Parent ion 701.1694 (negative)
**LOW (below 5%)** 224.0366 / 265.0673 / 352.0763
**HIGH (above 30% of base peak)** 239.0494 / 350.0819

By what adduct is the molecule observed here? [2M-H]-
Formula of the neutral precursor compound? C15H17N3O5S
Formula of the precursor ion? C30H33N6O10S2-
Which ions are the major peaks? 350.0819 C15H16N3O5S-, 239.0494 C10H11N2O3S-
Proposed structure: CN1C(=O)CC(NS(=O)(=O)c2cccc(C(=O)NC3CC3)c2)C1=O
MS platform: Bruker timsTOF Pro 2
Energy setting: 40 eV
Collision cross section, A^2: 252.5
